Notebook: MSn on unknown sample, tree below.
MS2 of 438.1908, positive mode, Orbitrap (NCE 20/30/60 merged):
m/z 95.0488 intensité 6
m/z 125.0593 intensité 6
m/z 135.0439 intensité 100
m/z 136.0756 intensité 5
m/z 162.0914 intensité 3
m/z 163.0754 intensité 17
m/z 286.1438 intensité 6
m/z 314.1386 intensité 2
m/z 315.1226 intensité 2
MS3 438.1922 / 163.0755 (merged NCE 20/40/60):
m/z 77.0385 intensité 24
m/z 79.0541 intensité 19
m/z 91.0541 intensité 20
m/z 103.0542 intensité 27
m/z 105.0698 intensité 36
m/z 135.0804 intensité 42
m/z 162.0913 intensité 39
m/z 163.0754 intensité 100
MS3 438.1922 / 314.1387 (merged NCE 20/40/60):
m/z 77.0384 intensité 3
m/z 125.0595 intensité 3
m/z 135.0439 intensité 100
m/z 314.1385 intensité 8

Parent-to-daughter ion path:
C25H28NO6+, minus C15H17NO4 gives C10H11O2+
C25H28NO6+, minus C7H8O2 gives C18H20NO4+
ADDUCT: [M+H]+
FORMULA: C25H27NO6
SMILES: COc1ccc(OCC(O)CN(C(=O)c2ccc(OC)cc2)c2ccc(OC)cc2)cc1
